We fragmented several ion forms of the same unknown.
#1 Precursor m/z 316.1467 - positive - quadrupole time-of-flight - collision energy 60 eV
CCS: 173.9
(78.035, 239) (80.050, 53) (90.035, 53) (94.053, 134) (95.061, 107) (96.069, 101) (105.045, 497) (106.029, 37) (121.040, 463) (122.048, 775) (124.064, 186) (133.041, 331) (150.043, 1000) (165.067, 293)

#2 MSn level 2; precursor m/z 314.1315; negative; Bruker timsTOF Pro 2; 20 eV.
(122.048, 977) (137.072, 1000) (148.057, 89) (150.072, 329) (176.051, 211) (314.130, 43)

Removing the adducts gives 315.1394 from 316.1467 as [M+H]+, 315.1388 from 314.1315 as [M-H]-.
Formula: C17H18FN3O2
Fragments: from the [M-H]- precursor, 150.072 C9H9FN-; 148.057 C9H7FN-; 137.072 C7H9N2O-; 122.048 C6H6N2O-
Smiles: COc1ccc(NC(=O)NC2CC2c2cccc(F)c2)c(C)n1
